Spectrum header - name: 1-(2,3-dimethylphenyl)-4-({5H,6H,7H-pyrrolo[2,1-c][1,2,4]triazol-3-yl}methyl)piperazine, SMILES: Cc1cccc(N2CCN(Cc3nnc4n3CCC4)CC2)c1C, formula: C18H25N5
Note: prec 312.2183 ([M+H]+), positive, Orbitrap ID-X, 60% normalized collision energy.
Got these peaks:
mz,intensity
42.0338,8
70.0649,100
131.0727,2
132.0805,14
144.0804,4
145.0884,13
160.1118,59
188.1306,30
203.1541,17
